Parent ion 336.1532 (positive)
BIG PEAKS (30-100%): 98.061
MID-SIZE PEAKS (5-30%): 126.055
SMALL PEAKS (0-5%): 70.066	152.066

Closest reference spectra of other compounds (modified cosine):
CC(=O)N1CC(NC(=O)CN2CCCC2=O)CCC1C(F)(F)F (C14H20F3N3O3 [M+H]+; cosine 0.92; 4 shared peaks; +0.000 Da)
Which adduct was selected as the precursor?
[M+H]+
Q: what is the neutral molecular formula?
C14H20F3N3O3
Any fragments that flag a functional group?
70.066 = pyrrolinium (proline/pyrrolidine immonium)
In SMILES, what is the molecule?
C1C(NC(C)=O)CCC(C(F)(F)F)N1C(=O)CN1CCCC1=O
Instrument:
Bruker timsTOF Pro 2
Energy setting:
40 eV
CCS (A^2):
165.1
